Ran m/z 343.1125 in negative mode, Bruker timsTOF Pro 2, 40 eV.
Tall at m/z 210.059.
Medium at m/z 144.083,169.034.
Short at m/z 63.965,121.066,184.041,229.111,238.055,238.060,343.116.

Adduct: [M-H]-. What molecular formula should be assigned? C18H20N2O3S. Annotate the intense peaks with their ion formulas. 210.059 C10H12NO2S-; 169.034 C8H9O2S-; 144.083 C10H10N-. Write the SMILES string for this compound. Cc1ccc(S(=O)(=O)NC2CCN(c3ccccc3)C2=O)cc1C.
